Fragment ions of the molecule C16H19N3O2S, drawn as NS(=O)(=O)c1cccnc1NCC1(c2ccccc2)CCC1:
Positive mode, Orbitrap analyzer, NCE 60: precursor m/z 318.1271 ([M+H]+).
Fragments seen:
65.0383: I = 3, 67.0539: I = 8, 91.0538: I = 100, 93.0444: I = 7, 111.0549: I = 2, 117.0695: I = 2
